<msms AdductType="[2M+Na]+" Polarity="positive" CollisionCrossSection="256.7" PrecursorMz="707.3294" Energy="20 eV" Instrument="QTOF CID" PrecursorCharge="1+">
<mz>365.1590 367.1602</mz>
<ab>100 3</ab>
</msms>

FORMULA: C18H22N4O3
FRAGMENTS: 365.1590 C18H22N4NaO3+
